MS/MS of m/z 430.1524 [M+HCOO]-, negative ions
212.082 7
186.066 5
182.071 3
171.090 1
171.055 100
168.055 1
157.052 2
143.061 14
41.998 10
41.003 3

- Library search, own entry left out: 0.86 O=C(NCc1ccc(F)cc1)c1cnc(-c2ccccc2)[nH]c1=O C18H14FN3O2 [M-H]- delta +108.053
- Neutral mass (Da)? 385.1539
- What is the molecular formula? C22H19N5O2
- SMILES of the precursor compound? O=C(NCCn1nc(-c2ccccc2)ccc1=O)c1cc(-c2ccccc2)n[nH]1
- Instrument: Orbitrap ID-X
- CE: 60% (normalized)
